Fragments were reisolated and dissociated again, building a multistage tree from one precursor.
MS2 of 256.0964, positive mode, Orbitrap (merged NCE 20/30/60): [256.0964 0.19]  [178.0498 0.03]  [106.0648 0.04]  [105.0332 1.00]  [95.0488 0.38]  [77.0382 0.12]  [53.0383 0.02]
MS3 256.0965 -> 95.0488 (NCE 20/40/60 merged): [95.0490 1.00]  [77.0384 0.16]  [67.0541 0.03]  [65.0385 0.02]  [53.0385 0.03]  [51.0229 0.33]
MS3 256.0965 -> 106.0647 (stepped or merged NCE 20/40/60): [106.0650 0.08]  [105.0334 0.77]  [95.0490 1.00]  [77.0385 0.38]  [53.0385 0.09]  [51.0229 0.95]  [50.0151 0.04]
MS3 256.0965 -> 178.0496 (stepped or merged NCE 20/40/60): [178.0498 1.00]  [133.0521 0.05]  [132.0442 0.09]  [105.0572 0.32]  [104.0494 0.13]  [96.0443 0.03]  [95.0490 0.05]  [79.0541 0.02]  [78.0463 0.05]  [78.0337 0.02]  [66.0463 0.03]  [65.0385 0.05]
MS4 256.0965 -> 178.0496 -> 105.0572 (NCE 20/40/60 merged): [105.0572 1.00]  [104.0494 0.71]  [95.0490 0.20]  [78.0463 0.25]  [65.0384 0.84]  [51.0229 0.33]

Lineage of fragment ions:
C15H14NO3+ -(C8H6O3)-> C7H8N+
C15H14NO3+ -(C6H6)-> C9H8NO3+ -(C2HO3)-> C7H7N+
Adduct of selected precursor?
[M+H]+
Write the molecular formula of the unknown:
C15H13NO3
How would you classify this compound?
Carbonyl compounds
So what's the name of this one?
Ketorolac
Give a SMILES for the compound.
O=C(c1ccccc1)c1ccc2n1CCC2C(=O)O
